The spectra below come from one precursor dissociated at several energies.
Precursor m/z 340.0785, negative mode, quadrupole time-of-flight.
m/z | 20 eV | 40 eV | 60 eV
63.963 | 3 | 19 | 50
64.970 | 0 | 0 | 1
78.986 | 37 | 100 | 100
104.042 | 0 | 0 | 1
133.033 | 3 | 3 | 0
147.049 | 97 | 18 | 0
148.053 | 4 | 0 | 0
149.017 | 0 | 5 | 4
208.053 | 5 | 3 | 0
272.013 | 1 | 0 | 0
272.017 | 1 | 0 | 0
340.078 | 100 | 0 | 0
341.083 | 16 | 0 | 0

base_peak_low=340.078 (C16H19ClNO3S-); base_peak_high=78.986 (CH3O2S-)
ADDUCT: [M-H]-
FRAGMENTS: 147.049 C6H11O2S-, 78.986 CH3O2S-, 63.963 O2S-
FORMULA: C16H20ClNO3S
SMILES: O=C(CS(=O)(=O)C1CCCC1)NC1CCc2cc(Cl)ccc21
